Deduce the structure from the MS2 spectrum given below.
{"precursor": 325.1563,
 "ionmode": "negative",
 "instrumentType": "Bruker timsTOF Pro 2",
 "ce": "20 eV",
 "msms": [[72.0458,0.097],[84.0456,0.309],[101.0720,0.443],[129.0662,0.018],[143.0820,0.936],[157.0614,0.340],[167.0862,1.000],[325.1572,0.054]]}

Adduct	[M-H]-
Precursor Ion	C19H21N2O3-
Formula	C19H22N2O3
Smiles	CNC(=O)CCNC(=O)COC(c1ccccc1)c1ccccc1
Name	3-[2-(diphenylmethoxy)acetamido]-N-methylpropanamide
